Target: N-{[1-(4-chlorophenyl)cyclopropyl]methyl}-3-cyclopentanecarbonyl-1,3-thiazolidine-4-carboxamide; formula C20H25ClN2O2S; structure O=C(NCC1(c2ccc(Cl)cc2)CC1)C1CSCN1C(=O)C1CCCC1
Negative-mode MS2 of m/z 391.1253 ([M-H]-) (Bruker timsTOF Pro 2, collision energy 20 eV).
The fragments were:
Weak [0-5%]: 156.0498 [C7H10NOS-]. Medium [5-30%]: 138.0928 [C8H12NO-] / 249.0809 [C13H14ClN2O-] / 276.1166 / 345.1381 [C19H22ClN2O2-]. Strong [30-100%]: 266.0418 [C13H13ClNOS-] / 295.0682 [C14H16ClN2OS-] / 391.1260 [C20H24ClN2O2S-].
